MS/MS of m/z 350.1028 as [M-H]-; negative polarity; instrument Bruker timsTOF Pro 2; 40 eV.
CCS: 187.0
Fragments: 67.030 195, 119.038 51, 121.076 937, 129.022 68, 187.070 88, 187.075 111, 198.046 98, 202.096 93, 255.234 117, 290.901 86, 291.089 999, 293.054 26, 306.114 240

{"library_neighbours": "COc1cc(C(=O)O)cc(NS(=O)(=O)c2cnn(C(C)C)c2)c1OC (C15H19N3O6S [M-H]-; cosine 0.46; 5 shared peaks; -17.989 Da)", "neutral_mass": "351.1098", "formula": "C15H18ClN5O3", "neutral_losses": "CO2 (carbon dioxide) to 306.114", "smiles": "Cc1c(Cl)c(C(=O)N2CCC(n3cc(C(=O)O)cn3)CC2)nn1C"}
